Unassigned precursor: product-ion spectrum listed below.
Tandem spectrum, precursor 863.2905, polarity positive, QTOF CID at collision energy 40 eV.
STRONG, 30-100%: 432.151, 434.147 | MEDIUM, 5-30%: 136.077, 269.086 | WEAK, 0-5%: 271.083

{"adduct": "[2M+H]+", "formula": "C22H23ClFN3O3", "smiles": "COc1ccccc1N1CCC(N2CCN(C(=O)c3c(F)cccc3Cl)CC2)C1=O"}
